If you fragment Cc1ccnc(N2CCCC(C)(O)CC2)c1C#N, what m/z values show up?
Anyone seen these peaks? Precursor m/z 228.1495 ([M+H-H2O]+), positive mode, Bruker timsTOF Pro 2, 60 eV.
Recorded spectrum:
77.040 22
79.055 6
80.050 6
80.062 8
90.035 84
91.042 10
92.050 30
93.044 7
94.066 7
102.034 21
117.046 100
118.053 25
119.062 51
134.071 14
144.056 9
145.065 9
146.071 25
157.064 7
158.070 14
